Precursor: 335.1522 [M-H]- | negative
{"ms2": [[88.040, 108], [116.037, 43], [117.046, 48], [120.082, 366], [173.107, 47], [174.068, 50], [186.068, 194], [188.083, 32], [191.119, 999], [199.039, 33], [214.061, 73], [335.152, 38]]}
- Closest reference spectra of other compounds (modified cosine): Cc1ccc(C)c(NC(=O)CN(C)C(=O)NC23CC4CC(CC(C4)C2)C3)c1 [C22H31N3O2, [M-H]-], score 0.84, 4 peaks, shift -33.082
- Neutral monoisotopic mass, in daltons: 336.1586
- Candidate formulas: C10H22FN8O2P (+2.2 ppm), C17H25N2O3P (-2.4 ppm), C19H20N4O2 (+2.5 ppm), C12H17FN10O (+7.1 ppm); 43 CHNOPSFCl formulas within 10 ppm
- Empirical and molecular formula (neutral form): C19H20N4O2
- Elucidated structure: CCc1ccccc1NC(=O)CN(C)C(=O)c1ccc2[nH]cnc2c1
- Which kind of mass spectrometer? Bruker timsTOF Pro 2
- Collision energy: 40 eV
- Collision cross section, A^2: 185.0
